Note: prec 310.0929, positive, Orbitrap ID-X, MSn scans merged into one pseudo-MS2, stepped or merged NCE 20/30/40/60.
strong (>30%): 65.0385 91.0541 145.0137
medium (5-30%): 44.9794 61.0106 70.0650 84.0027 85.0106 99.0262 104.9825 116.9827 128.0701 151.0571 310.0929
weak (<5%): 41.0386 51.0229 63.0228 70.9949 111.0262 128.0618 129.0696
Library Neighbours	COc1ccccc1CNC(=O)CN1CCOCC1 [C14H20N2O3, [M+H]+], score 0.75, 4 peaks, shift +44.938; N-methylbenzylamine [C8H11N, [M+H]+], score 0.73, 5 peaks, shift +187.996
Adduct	[M+H-H2O]+
Candidate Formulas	C15H21NO3S2 (-0.3 ppm), C11H17F3N3O3P (+0.7 ppm), C12H19F2NO5S (+3.0 ppm), C10H16F3N5O2S (-4.6 ppm); 29 CHNOPSFCl formulas within 5 ppm
Formula	C15H21NO3S2
Fragments	145.0137 C6H9S2+, 128.0701 C6H10NO2+, 116.9827 C4H5S2+, 99.0262 C5H7S+, 91.0541 C7H7+, 70.0650 C4H8N+, 61.0106 C2H5S+, 44.9794 CHS+
Groups	amide; alcohol; thioether; benzene ring
Smiles	O=C(COCc1ccccc1)NCC1(O)CSCCSC1
